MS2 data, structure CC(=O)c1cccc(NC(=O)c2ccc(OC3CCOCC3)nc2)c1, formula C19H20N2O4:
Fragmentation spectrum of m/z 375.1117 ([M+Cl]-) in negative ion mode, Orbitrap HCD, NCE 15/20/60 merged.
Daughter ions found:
(41.998,0.02),(94.029,0.11),(160.040,0.08),(211.051,0.07),
(212.072,0.04),(237.067,0.03),(253.062,0.18),(255.078,0.16),
(339.135,1.00),(375.112,0.03)
